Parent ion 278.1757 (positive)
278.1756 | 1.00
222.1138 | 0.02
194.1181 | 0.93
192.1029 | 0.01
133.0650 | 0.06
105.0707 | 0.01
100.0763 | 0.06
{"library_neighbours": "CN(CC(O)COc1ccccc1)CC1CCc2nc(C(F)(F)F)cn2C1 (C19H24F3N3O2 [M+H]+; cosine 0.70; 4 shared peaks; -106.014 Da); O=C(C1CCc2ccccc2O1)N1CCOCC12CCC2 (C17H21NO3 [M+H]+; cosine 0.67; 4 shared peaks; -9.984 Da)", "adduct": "[M+H]+", "neutral_mass": "277.1678", "formula": "C16H23NO3", "smiles": "OC(COc1ccccc1)CN1CCOCC1C1CC1", "instrument": "Bruker timsTOF Pro 2", "collision_energy": "20 eV", "ccs": "165.5"}
